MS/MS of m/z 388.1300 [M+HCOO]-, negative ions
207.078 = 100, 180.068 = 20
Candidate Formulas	C13H27ClFN3S2 (-0.3 ppm), C13H18F5N3O2 (-0.4 ppm), C21H17N3O2 (-0.8 ppm), C12H26ClN3O4S (-4.2 ppm), C12H25NO8S (+5.0 ppm); 31 CHNOPSFCl formulas within 5 ppm
Formula	C21H17N3O2
Smiles	c1cc(NCc2ccc3c(c2)OCO3)cc(-c2nc3ccccc3[nH]2)c1
Name	3-(1H-benzimidazol-2-yl)-N-(1,3-benzodioxol-5-ylmethyl)aniline
Instrument	Orbitrap ID-X
Collision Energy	NCE 60
